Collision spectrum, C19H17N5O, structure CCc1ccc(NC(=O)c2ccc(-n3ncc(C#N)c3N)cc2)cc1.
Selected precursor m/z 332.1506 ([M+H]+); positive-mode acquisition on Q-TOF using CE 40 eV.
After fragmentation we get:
93.070   2
118.053   6
120.081   6
129.045   4
131.061   2
155.061   5
156.056   27
158.071   3
183.067   22
184.051   6
185.082   3
211.062   100
CCS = 191.7
